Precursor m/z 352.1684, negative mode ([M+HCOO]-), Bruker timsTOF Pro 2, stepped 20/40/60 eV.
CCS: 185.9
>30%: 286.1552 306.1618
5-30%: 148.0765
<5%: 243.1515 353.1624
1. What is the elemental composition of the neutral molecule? C16H22FN3O2
2. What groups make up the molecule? amide; tertiary amine; benzene ring; pyrrolidine
3. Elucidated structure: C1(CNC(=O)c2cc(C)cc(C)c2)CC(F)CN1CC(N)=O
